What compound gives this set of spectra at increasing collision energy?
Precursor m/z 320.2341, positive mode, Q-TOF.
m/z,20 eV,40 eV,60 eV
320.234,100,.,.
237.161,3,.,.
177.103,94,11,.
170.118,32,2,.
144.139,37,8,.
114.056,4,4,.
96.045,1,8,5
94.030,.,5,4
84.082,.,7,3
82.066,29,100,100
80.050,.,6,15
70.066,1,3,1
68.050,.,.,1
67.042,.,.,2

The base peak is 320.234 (C18H30N3O2+) when the collision energy is low and 82.066 (C5H8N+) when it is high.
1. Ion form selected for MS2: [M+H]+
2. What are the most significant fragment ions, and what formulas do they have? 177.103 C10H13N2O+, 170.118 C9H16NO2+, 144.139 C8H18NO+, 82.066 C5H8N+, 80.050 C5H6N+
3. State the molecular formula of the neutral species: C18H29N3O2
4. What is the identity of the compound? 4-{2-[3-(2-methylpropoxy)pyrrolidine-1-carbonyl]-1H-pyrrol-1-yl}piperidine
5. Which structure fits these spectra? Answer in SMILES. CC(C)COC1CCN(C(=O)c2cccn2C2CCNCC2)C1
